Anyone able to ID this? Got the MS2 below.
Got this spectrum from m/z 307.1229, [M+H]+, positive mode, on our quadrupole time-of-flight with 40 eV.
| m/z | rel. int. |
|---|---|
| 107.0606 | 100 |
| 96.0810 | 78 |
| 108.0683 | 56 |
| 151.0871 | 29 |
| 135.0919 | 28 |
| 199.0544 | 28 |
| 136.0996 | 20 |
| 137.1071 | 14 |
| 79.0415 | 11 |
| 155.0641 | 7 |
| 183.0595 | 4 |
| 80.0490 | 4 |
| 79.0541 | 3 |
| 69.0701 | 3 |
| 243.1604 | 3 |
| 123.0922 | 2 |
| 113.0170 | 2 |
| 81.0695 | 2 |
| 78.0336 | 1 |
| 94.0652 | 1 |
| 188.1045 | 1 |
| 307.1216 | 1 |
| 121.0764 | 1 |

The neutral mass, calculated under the [M+H]+ assumption, is 307.1229 - 1.0073 = 306.1156 Da.
We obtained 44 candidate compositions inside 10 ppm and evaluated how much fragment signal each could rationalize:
C14H18N4O2S +1.9 ppm, 95%
C9H13F3N8O -2.7 ppm, 94%
C12H23N2O3PS -3.5 ppm, 94%
C13H23ClN2O2S -4.1 ppm, 94%
C11H22N4O2S2 -9.1 ppm, 94%
m/z 155.0641 cannot arise from C9H13F3N8O, but from C14H18N4O2S it is readily C7H11N2S+.
Scoring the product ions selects C14H18N4O2S (mass error +1.9 ppm, RDBE 8).
Top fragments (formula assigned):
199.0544 C8H11N2O2S+, loss of C6H8N2
183.0595 C8H11N2OS+, loss of C6H8N2O
155.0641 C7H11N2S+, loss of C7H8N2O2
137.1071 C8H13N2+, loss of C6H6N2O2S
136.0996 C8H12N2+, loss of C6H7N2O2S
135.0919 C8H11N2+, loss of C6H8N2O2S
108.0683 C6H8N2+, loss of C8H11N2O2S
107.0606 C6H7N2+, loss of C8H12N2O2S
79.0415 C5H5N+, loss of C9H14N3O2S
Fragment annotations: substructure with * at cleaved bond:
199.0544 *S(=O)(=O)c1cn2c(n1)CCCC2C
137.1071 *c1cn2c(n1)CCCC2C
136.0996 *c1cn2c(n1)CCCC2C
135.0919 *c1cn2c(n1)CCCC2C
Identified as c1ncccc1N(C)S(=O)(=O)c1cn2c(n1)CCCC2C (molecular formula C14H18N4O2S).
